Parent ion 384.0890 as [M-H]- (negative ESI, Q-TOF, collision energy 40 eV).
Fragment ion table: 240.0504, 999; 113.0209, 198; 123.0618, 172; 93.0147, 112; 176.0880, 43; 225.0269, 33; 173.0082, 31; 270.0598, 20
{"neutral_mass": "385.0959", "precursor_ion": "C18H17F3NO3S-", "fragments": "240.0504 C11H11FNO2S-; 225.0269 C10H8FNO2S-; 176.0880 C11H11FN-; 173.0082 C7H6FO2S-; 113.0209 C6H3F2-; 93.0147 C6H2F-", "formula": "C18H18F3NO3S", "rdbe": "9", "groups": "sulfonamide, benzene ring, aryl fluoride", "smiles": "Cc1cc(S(=O)(=O)NC2(c3ccc(F)cc3F)CCOCC2)ccc1F"}
